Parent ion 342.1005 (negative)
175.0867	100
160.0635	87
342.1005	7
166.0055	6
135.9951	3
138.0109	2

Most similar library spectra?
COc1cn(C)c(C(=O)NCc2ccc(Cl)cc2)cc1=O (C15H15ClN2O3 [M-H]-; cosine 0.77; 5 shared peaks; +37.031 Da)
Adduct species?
[M-H]-
Which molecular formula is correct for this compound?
C18H18ClN3O2
Structure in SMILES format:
CN1C(=O)CCc2cc(NC(=O)NCc3ccc(Cl)cc3)ccc21
Instrument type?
Orbitrap ID-X
Which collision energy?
stepped or merged NCE 20/30/60
